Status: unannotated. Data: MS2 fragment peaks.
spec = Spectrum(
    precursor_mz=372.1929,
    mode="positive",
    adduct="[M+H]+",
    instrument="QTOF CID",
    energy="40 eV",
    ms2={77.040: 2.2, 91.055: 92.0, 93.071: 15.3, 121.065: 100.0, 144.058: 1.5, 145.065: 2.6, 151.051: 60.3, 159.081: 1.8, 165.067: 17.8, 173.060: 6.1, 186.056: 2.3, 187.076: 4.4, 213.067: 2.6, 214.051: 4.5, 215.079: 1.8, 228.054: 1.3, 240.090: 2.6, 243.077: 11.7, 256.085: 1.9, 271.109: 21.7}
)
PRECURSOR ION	C20H26N3O4+
FRAGMENTS	151.051 C7H7N2O2+, 121.065 C8H9O+, 91.055 C7H7+
FORMULA	C20H25N3O4
RDBE	10
GROUPS	amide; methoxy; benzene ring; piperidine; pyrazole
SMILES	COc1ccccc1COC1CCN(C(=O)c2cc3n(n2)CCCO3)CC1
